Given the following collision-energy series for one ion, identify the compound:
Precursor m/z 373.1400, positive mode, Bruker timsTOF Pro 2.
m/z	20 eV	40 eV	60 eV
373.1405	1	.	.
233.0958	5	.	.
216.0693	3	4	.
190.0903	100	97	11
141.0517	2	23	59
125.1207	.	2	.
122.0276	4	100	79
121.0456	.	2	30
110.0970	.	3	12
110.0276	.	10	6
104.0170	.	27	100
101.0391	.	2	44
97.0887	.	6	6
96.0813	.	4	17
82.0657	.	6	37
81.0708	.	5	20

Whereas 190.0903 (C8H16NO2S+) is the most intense fragment under gentle conditions, 104.0170 (C3H6NOS+) prevails under harsh ones.
Q: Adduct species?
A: [M+H]+
Q: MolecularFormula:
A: C17H22F2N2O3S
Q: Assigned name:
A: N-[1-(2,3-difluorophenyl)ethyl]-5,5-dioxo-5lambda6-thia-8-azaspiro[3.6]decane-8-carboxamide
Q: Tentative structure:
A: CC(NC(=O)N1CCC2(CCC2)S(=O)(=O)CC1)c1cccc(F)c1F
